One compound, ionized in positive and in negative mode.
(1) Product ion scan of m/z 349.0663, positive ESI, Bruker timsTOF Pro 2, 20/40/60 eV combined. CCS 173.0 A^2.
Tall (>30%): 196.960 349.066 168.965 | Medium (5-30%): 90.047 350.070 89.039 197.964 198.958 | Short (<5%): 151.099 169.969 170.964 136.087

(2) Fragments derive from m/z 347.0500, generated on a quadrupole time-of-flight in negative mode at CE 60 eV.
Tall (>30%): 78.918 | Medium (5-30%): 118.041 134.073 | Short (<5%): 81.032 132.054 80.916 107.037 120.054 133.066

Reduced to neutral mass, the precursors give 348.0590 from 349.0663 as [M+H]+, 348.0573 from 347.0500 as [M-H]-.
Elemental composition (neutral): C15H17BrN4O. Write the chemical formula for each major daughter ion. from the [M-H]- precursor, 134.073 C7H8N3-; 118.041 C6H4N3-; 78.918 Br-. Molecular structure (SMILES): Cc1ccc(C(=O)N2CCCCC2c2nc[nH]n2)cc1Br.
